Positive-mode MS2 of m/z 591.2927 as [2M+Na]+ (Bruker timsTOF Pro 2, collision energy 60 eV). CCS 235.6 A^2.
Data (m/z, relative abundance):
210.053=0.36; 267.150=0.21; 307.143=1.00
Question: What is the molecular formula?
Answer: C17H20N2O2
Question: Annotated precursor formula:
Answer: C34H40N4NaO4+
Question: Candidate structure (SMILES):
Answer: Cc1ccc2cccc(C(=O)N3CCCCC3CO)c2n1
